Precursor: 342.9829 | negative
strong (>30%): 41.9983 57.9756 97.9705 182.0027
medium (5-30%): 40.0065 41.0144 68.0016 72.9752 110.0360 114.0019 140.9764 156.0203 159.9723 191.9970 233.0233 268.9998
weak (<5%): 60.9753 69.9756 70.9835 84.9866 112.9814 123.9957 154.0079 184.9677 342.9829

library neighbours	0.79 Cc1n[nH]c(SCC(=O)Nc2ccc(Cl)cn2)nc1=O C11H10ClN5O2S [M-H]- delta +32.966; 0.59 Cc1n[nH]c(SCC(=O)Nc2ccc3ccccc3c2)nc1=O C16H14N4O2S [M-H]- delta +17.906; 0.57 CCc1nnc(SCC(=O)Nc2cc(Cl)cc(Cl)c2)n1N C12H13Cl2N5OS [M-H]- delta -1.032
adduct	[M-H]-
neutral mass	343.9902
formula	C12H10Cl2N4O2S
fragments	182.0027 C6H4N3O2S-; 159.9723 C6H4Cl2N-; 112.9814 C3HN2OS-; 110.0360 C4H4N3O-; 72.9752 C2HOS-; 69.9756 C2NS-; 57.9756 CNS-; 41.9983 CNO-
groups	amide; thioether; benzene ring; aryl chloride
smiles	c1cc(Cl)c(NC(=O)CSc2nc(=O)c(C)n[nH]2)c(Cl)c1
instrument	Orbitrap ID-X, MSn scans merged into one pseudo-MS2
collision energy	stepped or merged NCE 15/20/40/60
